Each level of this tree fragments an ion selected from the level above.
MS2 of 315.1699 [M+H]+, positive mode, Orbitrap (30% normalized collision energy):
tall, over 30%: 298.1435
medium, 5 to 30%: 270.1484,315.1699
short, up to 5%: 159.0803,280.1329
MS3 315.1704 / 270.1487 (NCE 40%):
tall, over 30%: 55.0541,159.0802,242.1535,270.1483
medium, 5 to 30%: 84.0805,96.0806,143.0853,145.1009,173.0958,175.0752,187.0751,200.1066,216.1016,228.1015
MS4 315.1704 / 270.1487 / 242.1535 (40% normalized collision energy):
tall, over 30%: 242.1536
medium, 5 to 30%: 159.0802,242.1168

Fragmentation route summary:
C18H23N2O3+, minus CH3NO gives C17H20NO2+, minus CO gives C16H20NO+
{"formula": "C18H22N2O3", "smiles": "Cc1ccc2c(CN3CCC(C(N)=O)CC3)cc(=O)oc2c1C"}
